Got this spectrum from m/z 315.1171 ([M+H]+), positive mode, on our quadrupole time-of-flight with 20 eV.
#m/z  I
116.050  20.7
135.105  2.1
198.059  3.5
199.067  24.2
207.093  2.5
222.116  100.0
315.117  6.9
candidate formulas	C12H21F2O5P (+1.1 ppm), C22H15FO (-2.8 ppm), C17H18N2O2S (+2.9 ppm), C14H19F5S (-9.4 ppm); 52 CHNOPSFCl formulas within 10 ppm
formula	C17H18N2O2S
fragments	222.116 C15H14N2+, 199.067 C9H13NO2S+, 198.059 C9H12NO2S+, 116.050 C8H6N+
groups	sulfone, aniline nitrogen, nitrile, benzene ring
name	4-({[2-(ethanesulfonyl)phenyl](methyl)amino}methyl)benzonitrile
smiles	CCS(=O)(=O)c1ccccc1N(C)Cc1ccc(C#N)cc1
